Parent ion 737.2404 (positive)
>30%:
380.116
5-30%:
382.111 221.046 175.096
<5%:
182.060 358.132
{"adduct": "[2M+Na]+", "neutral_mass": "357.1259", "formula": "C17H19N5O2S", "fragments": "221.046 C7H10N4NaOS+", "smiles": "Cc1nc2n(n1)CCCC2NS(=O)(=O)Cc1cccc2cccnc12", "name": "N-{2-methyl-5H,6H,7H,8H-[1,2,4]triazolo[1,5-a]pyridin-8-yl}-1-(quinolin-8-yl)methanesulfonamide", "instrument": "Bruker timsTOF Pro 2", "collision_energy": "40 eV", "ccs": "253.7"}
